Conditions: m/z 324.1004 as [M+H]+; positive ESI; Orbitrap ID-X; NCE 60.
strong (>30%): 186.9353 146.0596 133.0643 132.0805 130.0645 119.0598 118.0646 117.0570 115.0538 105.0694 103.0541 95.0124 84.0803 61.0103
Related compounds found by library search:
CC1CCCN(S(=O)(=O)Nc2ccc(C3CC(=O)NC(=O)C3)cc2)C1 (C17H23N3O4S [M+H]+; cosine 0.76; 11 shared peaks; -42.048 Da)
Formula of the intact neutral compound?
C14H17N3O4S
Do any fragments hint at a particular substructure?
84.0803 = tetrahydropyridinium (piperidine type)
Index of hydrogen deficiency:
8
Propose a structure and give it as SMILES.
c1(NS(=O)(=O)N2CCC2)ccc(C2CC(=O)NC(=O)C2)cc1
